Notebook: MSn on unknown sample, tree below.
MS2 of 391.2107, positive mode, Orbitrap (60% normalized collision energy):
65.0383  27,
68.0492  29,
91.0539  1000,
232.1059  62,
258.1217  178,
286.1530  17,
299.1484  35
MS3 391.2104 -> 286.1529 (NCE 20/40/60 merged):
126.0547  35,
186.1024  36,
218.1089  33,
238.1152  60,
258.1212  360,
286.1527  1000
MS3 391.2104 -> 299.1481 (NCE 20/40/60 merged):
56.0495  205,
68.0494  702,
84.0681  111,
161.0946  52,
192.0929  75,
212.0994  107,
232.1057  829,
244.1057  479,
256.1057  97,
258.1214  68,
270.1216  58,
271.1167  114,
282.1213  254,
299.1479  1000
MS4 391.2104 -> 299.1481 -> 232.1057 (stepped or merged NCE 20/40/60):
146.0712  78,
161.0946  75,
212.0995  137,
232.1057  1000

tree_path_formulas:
C21H26F3N4+ -(C7H7N)-> C14H19F3N3+
C21H26F3N4+ -(C7H8)-> C14H18F3N4+ -(C4H5N)-> C10H13F3N3+
1. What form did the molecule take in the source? [M+H]+
2. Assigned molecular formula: C21H25F3N4
3. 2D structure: FC(F)(F)c1nc(N2CCN(Cc3ccccc3)CC2)nc2c1CCCCC2
